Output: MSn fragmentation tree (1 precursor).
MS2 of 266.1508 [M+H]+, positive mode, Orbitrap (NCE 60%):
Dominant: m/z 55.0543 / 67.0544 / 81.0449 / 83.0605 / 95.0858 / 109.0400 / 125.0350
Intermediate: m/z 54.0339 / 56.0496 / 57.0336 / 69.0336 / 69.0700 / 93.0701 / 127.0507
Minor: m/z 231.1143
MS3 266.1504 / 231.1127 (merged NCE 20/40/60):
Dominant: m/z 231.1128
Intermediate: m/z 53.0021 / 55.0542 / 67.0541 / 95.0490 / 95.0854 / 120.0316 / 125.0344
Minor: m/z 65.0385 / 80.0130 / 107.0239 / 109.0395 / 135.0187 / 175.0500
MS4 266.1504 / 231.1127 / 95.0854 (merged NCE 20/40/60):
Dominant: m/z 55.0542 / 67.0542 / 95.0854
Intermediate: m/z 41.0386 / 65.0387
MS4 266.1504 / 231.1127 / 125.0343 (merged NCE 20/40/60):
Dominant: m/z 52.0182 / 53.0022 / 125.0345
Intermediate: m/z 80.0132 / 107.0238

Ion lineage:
C13H20N3O3+, minus H5NO gives C13H15N2O2+, minus C6H4N2O2 gives C7H11+
Q: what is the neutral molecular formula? C13H19N3O3
Any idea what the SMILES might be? CCC1CC(C(=O)Nc2c[nH]c(C(N)=O)c2)CCO1
Exam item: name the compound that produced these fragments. 4-(2-ethyloxane-4-amido)-1H-pyrrole-2-carboxamide
